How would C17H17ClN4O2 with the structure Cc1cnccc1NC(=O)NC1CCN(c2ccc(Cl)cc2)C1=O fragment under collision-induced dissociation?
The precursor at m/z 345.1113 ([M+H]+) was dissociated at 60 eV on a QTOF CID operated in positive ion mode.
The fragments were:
m/z (Th)	Relative intensity	Annotation
135.0558	999	C7H7N2O+
109.0767	85	C6H9N2+
107.0613	50	C6H7N2+
119.0250	42
134.0481	28
80.0501	24	C5H6N+
